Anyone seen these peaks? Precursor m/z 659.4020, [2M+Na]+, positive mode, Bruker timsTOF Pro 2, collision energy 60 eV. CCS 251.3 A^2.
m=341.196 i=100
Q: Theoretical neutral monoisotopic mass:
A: 318.2056
Q: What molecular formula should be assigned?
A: C17H26N4O2
Q: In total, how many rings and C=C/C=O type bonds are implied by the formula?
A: 7
